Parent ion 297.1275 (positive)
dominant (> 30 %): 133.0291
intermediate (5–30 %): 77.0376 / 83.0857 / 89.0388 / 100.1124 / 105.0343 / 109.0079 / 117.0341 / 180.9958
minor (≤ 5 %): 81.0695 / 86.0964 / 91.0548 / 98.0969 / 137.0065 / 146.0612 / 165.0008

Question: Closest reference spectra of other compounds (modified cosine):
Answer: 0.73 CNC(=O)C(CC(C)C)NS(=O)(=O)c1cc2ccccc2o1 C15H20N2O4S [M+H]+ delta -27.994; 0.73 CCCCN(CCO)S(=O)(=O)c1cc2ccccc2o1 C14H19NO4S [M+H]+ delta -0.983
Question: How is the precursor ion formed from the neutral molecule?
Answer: [M+H]+
Question: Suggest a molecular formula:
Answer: C14H20N2O3S
Question: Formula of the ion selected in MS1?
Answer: C14H21N2O3S+
Question: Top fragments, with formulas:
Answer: 180.9958 C8H5O3S+; 117.0341 C8H5O+; 100.1124 C6H14N+; 89.0388 C7H5+; 83.0857 C6H11+
Question: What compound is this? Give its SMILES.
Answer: CCCCC(CN)NS(=O)(=O)c1cc2ccccc2o1
Question: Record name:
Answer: N-(1-aminohexan-2-yl)-1-benzofuran-2-sulfonamide
Question: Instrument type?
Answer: Bruker timsTOF Pro 2
Question: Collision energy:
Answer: 40 eV
Question: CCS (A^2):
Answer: 173.4
